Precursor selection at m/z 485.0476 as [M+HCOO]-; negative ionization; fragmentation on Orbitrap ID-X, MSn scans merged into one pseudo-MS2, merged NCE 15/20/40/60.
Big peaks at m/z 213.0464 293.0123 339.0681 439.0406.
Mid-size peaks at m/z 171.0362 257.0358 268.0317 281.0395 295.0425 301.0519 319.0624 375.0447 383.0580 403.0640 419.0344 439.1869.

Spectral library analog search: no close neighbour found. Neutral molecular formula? C18H12ClF3N4O4. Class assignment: Organoheterocyclic compounds > Quinolines and derivatives > Quinoline carboxylic acids. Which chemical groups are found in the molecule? carboxylic acid; alcohol; aniline nitrogen; benzene ring; pyridine; aryl fluoride; aryl chloride. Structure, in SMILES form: Nc1nc(-n2cc(C(=O)O)c(=O)c3cc(F)c(N4CC(O)C4)c(Cl)c32)c(F)cc1F. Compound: Delafloxacin.
